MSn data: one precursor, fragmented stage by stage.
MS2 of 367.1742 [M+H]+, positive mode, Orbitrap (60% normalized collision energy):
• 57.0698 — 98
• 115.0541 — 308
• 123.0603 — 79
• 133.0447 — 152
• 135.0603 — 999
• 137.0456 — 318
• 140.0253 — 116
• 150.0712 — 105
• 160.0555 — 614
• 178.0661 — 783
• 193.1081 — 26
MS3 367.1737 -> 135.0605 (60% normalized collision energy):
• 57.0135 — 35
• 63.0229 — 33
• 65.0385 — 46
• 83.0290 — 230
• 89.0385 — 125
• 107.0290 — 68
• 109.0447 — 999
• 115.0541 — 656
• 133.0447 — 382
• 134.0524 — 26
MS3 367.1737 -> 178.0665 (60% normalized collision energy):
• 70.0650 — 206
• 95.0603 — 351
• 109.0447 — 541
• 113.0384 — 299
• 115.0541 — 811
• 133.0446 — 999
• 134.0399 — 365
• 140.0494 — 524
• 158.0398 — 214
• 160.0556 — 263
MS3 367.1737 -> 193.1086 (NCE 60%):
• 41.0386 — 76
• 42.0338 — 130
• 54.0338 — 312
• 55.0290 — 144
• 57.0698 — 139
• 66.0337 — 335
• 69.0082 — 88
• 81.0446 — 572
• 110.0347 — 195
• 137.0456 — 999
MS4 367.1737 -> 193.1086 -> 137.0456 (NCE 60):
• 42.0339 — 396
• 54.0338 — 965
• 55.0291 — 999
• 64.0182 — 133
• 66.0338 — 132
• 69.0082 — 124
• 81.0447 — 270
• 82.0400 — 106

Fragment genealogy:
C18H22F3N4O+ -(C9H14F2N4O)-> C9H8F+
C18H22F3N4O+ -(C8H13F2N3)-> C10H9FNO+
C18H22F3N4O+ -(C9H9F3)-> C9H13N4O+ -(C4H8)-> C5H5N4O+
formula	C18H21F3N4O
smiles	N(C(=O)N1CCc2cc(F)ccc2C1)c1cnn(CC(C)C)c1C(F)F
